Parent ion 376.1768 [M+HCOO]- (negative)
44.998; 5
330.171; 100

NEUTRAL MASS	331.1784
FORMULA	C19H25NO4
FRAGMENTS	330.171 C19H24NO4-, 44.998 CHO2-
NEUTRAL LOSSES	CH2O2 (formic acid from the adduct) to 330.171
SMILES	CC(C)c1ccccc1C(=O)NC1CCOC2(C1)CC(C(=O)O)C2
INSTRUMENT	Orbitrap ID-X
COLLISION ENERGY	NCE 20
